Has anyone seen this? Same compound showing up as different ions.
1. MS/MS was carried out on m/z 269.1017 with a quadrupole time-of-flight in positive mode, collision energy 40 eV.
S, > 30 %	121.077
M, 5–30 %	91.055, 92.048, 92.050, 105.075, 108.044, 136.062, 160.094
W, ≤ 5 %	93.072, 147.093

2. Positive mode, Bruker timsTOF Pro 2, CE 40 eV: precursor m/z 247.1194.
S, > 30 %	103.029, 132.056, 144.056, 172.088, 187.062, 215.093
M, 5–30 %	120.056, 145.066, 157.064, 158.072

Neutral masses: 246.1125 from 269.1017 as [M+Na]+; 246.1121 from 247.1194 as [M+H]+.
Assigned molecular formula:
C12H14N4O2
Product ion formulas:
from the [M+Na]+ precursor, 147.093 C9H11N2+; 121.077 C7H9N2+; 108.044 C6H6NO+; 92.048 C4H7NNa+
What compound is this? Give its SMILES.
COC(=O)N1CCC(Nc2ncccc2C#N)C1
